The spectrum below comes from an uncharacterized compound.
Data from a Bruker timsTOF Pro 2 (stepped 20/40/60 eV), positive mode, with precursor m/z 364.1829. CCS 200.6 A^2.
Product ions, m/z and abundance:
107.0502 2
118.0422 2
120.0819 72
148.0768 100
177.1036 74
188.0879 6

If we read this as [M+H]+, the neutral should be 364.1829 - 1.0073 = 363.1756 Da.
Of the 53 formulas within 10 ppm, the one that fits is C22H22FN3O (+2.6 ppm, RDBE 13).
Peak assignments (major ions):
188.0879 C12H11FN+, loss of C10H12N2O
177.1036 C10H13N2O+, loss of C12H10FN
148.0768 C9H10NO+, loss of C13H13FN2
Which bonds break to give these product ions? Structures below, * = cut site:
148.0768 *Cc1ccc(C(=O)NC)cc1
With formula C22H22FN3O, the structure that explains the spectrum is CNC(=O)c1ccc(CN2CC=C(c3c[nH]c4cc(F)ccc34)CC2)cc1.
